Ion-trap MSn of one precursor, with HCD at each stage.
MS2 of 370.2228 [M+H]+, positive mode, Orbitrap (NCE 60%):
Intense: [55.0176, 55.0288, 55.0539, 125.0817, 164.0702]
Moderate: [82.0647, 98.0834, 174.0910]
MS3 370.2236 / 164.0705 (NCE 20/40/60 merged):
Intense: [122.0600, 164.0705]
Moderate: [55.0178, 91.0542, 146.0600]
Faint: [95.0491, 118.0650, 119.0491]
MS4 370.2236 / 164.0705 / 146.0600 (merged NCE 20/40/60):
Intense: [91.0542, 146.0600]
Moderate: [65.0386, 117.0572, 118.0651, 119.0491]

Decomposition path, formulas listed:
C20H28N5O2+, minus C11H18N4 gives C9H10NO2+, minus H2O gives C9H8NO+
1. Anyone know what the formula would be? C20H27N5O2
2. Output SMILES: O=C1CCc2cc(OCCCCc3nnnn3C3CCCCC3)ccc2N1
3. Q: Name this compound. cilostazol
